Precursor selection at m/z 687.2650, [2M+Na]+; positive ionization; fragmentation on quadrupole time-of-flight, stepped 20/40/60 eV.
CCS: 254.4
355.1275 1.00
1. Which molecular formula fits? C17H20N2O5
2. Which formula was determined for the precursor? C34H40N4NaO10+
3. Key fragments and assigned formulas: 355.1275 C17H20N2NaO5+
